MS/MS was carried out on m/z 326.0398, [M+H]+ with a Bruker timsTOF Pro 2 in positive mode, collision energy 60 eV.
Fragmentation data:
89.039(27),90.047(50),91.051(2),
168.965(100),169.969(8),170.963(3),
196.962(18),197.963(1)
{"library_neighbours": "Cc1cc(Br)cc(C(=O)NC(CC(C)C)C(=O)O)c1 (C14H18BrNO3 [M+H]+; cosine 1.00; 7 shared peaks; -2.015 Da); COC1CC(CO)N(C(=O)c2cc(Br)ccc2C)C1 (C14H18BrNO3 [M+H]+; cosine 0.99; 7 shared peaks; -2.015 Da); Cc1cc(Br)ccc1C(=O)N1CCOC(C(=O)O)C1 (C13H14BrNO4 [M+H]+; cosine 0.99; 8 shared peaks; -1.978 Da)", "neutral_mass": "325.0314", "formula": "C14H16BrNO3", "fragments": "168.965 C7H6Br+, 90.047 C7H6+, 89.039 C7H5+", "groups": "carboxylic acid, amide, benzene ring, piperidine, aryl bromide", "smiles": "Cc1ccc(Br)cc1C(=O)N1CCCC(C(=O)O)C1", "name": "1-(5-bromo-2-methylbenzoyl)piperidine-3-carboxylic acid"}
